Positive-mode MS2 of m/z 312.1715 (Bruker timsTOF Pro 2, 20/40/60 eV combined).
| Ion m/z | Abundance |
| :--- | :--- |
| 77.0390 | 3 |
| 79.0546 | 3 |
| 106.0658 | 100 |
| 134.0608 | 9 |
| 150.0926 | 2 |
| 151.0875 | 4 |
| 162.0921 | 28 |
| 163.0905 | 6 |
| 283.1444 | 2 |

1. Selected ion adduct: [M+H]+
2. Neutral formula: C18H21N3O2
3. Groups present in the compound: amide, benzene ring
4. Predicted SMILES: C(C)NC(=O)c1ccc(CNC(=O)c2[nH]ccc2C2CC2)cc1
